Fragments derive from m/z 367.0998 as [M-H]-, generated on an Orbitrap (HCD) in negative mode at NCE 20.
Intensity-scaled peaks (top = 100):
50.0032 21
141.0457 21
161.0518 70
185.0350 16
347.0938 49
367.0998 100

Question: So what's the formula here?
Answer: C19H14F2N4O2
Question: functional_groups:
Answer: amide; benzene ring; pyrazole; aryl fluoride
Question: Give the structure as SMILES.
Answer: C=CC(=O)Nc1cc(NC(=O)c2cnn(-c3ccccc3F)c2)ccc1F
